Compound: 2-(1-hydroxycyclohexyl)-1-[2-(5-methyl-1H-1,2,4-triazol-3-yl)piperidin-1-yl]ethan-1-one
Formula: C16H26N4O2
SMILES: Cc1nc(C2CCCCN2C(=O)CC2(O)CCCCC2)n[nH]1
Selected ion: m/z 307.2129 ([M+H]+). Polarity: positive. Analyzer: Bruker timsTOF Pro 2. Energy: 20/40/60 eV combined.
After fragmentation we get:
84.0558 : 49 <C3H6N3+>;
84.0810 : 42 <C5H10N+>;
95.0858 : 18 <C7H11+>;
150.1027 : 9 <C8H12N3+>;
167.1296 : 100 <C8H15N4+>;
193.1087 : 8 <C9H13N4O+>;
289.2026 : 64 <C16H25N4O+>;
307.2122 : 5 <C16H27N4O2+>
CCS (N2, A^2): 174.0
